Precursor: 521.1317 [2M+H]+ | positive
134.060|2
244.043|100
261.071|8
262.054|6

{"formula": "C13H12N2O2S", "fragments": "244.043 C13H10NO2S+", "rdbe": "9", "smiles": "c1ccc(C(=O)NCc2cccc(C(N)=O)c2)s1", "instrument": "Bruker timsTOF Pro 2", "collision_energy": "40 eV", "ccs": "220.1"}
